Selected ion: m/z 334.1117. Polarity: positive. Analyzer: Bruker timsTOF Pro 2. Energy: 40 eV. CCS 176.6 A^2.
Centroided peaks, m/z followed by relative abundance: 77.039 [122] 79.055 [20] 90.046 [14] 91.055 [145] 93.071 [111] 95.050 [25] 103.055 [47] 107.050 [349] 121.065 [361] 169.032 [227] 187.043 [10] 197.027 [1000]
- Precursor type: [M+H]+
- State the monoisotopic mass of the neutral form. 333.1035
- Lost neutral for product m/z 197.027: C8H11NO
- Candidate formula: C17H19NO4S
- How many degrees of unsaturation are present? 9
- Give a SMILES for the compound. Cc1ccc(S(C)(=O)=O)cc1C(=O)N1CCCc2occc2C1
- Title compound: 5-(5-methanesulfonyl-2-methylbenzoyl)-4H,5H,6H,7H,8H-furo[3,2-c]azepine
